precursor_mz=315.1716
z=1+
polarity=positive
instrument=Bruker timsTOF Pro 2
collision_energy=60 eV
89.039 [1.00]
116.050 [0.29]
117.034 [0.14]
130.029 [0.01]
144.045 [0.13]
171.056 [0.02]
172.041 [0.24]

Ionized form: [M+H]+. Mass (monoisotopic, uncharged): 314.1630. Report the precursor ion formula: C18H23N2O3+. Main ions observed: 172.041 C10H6NO2+; 116.050 C8H6N+; 89.039 C7H5+. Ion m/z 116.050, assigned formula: C8H6N+. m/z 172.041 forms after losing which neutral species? C8H17NO. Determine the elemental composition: C18H22N2O3. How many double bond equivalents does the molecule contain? 9. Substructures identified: amide, benzene ring, morpholine. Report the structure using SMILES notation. CC(C)CC1COCCN1C(=O)c1ccc(-c2cnco2)cc1. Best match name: 3-(2-methylpropyl)-4-[4-(1,3-oxazol-5-yl)benzoyl]morpholine.
